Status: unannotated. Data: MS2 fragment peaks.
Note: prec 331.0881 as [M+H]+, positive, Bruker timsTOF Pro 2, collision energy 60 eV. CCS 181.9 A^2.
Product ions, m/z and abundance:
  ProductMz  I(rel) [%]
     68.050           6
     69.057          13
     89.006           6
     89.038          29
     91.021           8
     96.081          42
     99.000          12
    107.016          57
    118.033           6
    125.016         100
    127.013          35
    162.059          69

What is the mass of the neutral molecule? 330.0805. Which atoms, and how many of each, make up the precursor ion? C14H20ClN2O3S+. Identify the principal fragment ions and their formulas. 162.059 C6H12NO2S+, 125.016 C7H6Cl+, 107.016 C3H7O2S+, 96.081 C6H10N+, 91.021 C3H7OS+, 89.038 C7H5+, 89.006 C3H5OS+, 69.057 C4H7N+. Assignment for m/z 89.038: C7H5+. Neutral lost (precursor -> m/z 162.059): C8H8ClNO. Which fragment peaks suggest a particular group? 125.016 = chlorobenzyl. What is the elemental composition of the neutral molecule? C14H19ClN2O3S. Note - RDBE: 6. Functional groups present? amide, sulfone, tertiary amine, benzene ring, aryl chloride. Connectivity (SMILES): O=C(CN1CCCS(=O)(=O)CC1)NCc1ccc(Cl)cc1.
